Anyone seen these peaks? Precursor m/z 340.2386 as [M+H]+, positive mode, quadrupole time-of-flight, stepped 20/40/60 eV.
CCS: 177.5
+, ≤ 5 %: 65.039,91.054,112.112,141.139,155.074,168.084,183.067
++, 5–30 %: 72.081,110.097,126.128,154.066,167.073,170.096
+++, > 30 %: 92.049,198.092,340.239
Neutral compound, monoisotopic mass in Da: 339.2311
Annotated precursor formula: C21H30N3O+
Assigned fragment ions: 198.092 C13H12NO+, 170.096 C12H12N+, 167.073 C12H9N+, 154.066 C11H8N+, 126.128 C8H16N+, 110.097 C7H12N+, 92.049 C6H6N+, 72.081 C4H10N+
State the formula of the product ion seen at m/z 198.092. C13H12NO+
Neutral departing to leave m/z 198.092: C8H18N2
Give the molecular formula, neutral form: C21H29N3O
Count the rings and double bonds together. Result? 9
Substructures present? secondary amine; tertiary amine; benzene ring; pyridine; piperidine
In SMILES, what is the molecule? CCN1CCCC(CNCc2ccccc2OCc2cccnc2)C1
Name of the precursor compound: [(1-ethylpiperidin-3-yl)methyl]({2-[(pyridin-3-yl)methoxy]phenyl}methyl)amine
